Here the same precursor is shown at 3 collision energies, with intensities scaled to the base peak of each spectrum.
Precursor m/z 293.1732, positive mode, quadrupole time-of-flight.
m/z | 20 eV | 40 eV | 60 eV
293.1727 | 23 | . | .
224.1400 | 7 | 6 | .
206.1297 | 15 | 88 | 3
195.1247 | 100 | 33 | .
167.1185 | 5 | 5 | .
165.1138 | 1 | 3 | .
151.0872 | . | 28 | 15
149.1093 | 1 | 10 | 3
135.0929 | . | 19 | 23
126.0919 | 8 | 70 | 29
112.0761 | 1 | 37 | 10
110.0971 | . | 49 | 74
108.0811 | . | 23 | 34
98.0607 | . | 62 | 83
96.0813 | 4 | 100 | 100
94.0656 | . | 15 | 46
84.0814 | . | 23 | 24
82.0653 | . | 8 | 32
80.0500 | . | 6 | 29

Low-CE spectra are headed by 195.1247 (C9H15N4O+); high-CE spectra are headed by 96.0813 (C6H10N+).
Precursor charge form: [M+H]+. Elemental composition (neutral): C13H20N6O2. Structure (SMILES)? CCc1nc(CN2CCCC(O)(Cn3ccnn3)C2)no1.
